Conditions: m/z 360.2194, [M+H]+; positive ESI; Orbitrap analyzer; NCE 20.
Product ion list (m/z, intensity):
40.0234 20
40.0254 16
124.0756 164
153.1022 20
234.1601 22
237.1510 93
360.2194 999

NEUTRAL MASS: 359.2121
CANDIDATE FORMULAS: C19H26FN5O (0.0 ppm), C21H30ClN3 (-2.0 ppm), C14H26F5N5 (+3.6 ppm), C17H31FN3O2P (-4.6 ppm); 15 CHNOPSFCl formulas within 5 ppm
FORMULA: C19H26FN5O
SMILES: CCc1ncnc(N2CC3CN(Cc4ncoc4C(C)C)CC3C2)c1F
